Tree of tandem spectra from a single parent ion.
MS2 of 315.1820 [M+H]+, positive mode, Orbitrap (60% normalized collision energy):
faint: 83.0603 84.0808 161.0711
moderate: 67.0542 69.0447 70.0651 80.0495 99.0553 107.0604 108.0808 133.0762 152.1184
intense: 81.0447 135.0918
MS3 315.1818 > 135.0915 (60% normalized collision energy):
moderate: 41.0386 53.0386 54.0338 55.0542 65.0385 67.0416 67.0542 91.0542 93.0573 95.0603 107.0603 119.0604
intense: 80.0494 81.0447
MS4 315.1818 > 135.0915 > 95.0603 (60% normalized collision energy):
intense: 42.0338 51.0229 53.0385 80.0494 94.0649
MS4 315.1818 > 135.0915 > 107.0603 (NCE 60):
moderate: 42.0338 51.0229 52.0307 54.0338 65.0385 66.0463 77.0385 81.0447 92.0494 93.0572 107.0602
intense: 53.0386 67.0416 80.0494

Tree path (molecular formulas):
C17H23N4O2+ -(C9H12N2O2)-> C8H11N2+ -(C3H4)-> C5H7N2+
C17H23N4O2+ -(C9H12N2O2)-> C8H11N2+ -(C2H4)-> C6H7N2+
FORMULA: C17H22N4O2
SMILES: c1(NC(=O)N2CCCCC2c2ccn[nH]2)cccc(COC)c1
